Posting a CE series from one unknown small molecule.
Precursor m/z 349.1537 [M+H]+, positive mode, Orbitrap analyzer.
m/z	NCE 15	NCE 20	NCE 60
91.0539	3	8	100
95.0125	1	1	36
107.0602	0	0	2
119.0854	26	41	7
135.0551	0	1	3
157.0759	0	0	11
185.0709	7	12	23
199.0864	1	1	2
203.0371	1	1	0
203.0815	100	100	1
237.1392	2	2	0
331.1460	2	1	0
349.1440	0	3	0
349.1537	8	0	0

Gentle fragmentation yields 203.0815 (C11H11N2O2+) as the main ion, while stronger fragmentation makes 91.0539 (C7H7+) the main ion.
Fragments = 203.0815 C11H11N2O2+, 185.0709 C11H9N2O+, 157.0759 C10H9N2+, 119.0854 C9H11+, 95.0125 C5H3O2+, 91.0539 C7H7+
Formula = C21H20N2O3
Smiles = CCC(C(=O)Nc1ccccc1NC(=O)c1ccco1)c1ccccc1
